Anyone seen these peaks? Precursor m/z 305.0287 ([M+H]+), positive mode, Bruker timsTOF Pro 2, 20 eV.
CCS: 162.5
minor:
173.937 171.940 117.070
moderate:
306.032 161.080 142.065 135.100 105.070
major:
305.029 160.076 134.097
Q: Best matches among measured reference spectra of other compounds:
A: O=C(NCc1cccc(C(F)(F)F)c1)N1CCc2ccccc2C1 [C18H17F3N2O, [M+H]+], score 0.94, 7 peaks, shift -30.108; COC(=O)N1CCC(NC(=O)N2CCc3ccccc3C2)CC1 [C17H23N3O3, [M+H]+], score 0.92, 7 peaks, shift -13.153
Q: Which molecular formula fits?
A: C14H13BrN2O
Q: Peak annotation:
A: 171.940 C5H3BrNO+, 160.076 C10H10NO+, 142.065 C10H8N+, 134.097 C9H12N+, 105.070 C8H9+
Q: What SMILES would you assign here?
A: O=C(c1cc(Br)c[nH]1)N1CCc2ccccc2C1
